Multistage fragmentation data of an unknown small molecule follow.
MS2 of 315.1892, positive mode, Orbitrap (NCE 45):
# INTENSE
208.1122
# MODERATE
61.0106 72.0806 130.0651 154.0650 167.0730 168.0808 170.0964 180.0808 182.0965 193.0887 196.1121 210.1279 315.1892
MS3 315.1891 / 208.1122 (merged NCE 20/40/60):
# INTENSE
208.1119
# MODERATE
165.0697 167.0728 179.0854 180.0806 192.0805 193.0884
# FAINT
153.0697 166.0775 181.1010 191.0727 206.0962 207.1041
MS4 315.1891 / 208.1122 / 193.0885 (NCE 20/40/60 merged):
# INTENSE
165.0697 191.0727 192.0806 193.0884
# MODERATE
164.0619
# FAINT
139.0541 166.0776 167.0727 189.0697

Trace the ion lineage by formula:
C19H27N2S+, minus C4H13NS gives C15H14N+, minus CH3 gives C14H11N+
{"adduct": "[M+H]+", "formula": "C19H26N2S", "name": "pergolide", "smiles": "CCCN1CC(CSC)CC2c3cccc4[nH]cc(c34)CC21"}
